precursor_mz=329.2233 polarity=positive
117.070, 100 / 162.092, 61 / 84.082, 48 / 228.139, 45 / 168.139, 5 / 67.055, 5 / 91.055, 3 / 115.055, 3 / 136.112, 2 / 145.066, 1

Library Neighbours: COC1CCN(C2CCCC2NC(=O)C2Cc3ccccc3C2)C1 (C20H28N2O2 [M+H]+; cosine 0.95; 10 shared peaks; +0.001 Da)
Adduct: [M+H-CH3OH]+
Neutral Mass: 360.2413
Formula: C21H32N2O3
Precursor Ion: C20H29N2O2+
Fragments: 228.139 C15H18NO+; 168.139 C10H18NO+; 162.092 C10H12NO+; 117.070 C9H9+; 84.082 C5H10N+
Groups: amide; methoxy; tertiary amine; benzene ring; morpholine
Smiles: COc1ccccc1C(C)(C)NC(=O)CC1(N2CCOCC2)CCCC1
Instrument: Bruker timsTOF Pro 2
Collision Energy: 40 eV
Ccs: 182.4
